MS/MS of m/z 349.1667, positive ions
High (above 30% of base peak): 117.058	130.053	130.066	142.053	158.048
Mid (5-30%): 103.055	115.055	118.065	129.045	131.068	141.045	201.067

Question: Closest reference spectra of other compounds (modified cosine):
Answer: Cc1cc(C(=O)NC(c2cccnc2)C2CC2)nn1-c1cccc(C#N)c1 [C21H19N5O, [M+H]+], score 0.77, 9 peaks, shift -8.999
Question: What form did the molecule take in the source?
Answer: [M+H]+
Question: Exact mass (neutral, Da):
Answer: 348.1586
Question: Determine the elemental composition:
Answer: C20H20N4O2
Question: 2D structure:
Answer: COc1ccc(-n2ccc(C(=O)NCC3CC3c3cccnc3)n2)cc1
Question: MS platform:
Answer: Bruker timsTOF Pro 2
Question: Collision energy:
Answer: 60 eV
Question: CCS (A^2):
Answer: 195.8
